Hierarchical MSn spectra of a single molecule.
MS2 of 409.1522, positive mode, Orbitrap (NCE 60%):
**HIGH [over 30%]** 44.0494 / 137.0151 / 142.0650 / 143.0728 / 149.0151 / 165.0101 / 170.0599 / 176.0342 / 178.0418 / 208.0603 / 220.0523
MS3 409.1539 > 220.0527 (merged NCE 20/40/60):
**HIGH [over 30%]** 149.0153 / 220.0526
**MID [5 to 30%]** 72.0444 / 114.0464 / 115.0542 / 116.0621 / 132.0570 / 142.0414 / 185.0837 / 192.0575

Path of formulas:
C20H26ClN2O5+ -(C8H15NO4)-> C12H11ClNO+
1. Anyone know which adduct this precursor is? [M+H]+
2. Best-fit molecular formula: C20H25ClN2O5
3. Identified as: Levamlodipine
4. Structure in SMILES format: CCOC(=O)C1=C(COCCN)NC(C)=C(C(=O)OC)C1c1ccccc1Cl
